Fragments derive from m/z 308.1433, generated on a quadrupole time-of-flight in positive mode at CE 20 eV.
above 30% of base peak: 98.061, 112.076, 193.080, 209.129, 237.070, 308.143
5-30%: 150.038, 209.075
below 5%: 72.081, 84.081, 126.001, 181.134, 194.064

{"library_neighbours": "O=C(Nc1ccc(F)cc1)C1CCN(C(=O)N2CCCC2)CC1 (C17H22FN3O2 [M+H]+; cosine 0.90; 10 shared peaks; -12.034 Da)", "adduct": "[M+H]+", "formula": "C15H21N3O2S", "neutral_losses": "C4H9N (pyrrolidine) to 237.070", "smiles": "O=C(Nc1ccsc1)C1CCN(C(=O)N2CCCC2)CC1"}
